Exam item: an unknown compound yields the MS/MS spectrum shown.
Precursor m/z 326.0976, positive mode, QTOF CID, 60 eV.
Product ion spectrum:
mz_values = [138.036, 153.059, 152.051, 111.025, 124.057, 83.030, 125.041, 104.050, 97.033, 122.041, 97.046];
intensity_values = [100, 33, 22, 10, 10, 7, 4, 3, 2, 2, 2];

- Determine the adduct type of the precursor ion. [M+H]+
- How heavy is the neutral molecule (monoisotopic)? 325.0896
- What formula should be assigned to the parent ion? C14H17FN3O3S+
- Key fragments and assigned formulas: 152.051 C8H7FNO+, 138.036 C7H5FNO+, 111.025 C6H4FO+
- What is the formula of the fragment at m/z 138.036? C7H5FNO+
- Fragment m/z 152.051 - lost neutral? C6H10N2O2S
- What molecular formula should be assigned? C14H16FN3O3S
- Rings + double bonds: 8
- Can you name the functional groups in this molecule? aniline nitrogen; sulfonamide; benzene ring; imidazole; aryl fluoride
- Can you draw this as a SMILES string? CC(C)n1cnc(S(=O)(=O)N2CCOc3cc(F)ccc32)c1
- Any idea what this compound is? 7-fluoro-4-{[1-(propan-2-yl)-1H-imidazol-4-yl]sulfonyl}-3,4-dihydro-2H-1,4-benzoxazine
